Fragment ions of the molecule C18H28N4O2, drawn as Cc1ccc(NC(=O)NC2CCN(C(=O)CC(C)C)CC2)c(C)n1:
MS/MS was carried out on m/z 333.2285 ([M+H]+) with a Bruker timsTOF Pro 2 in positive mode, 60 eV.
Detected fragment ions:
strong (>30%): 149.072 [C8H9N2O+]
medium (5-30%): 123.093 [C7H11N2+] 121.077 [C7H9N2+]
weak (<5%): 106.066 [C7H8N+] 105.046 [C6H5N2+] 96.082 [C6H10N+] 94.066 [C6H8N+] 84.082 [C5H10N+] 80.051 [C5H6N+]
CCS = 185.2
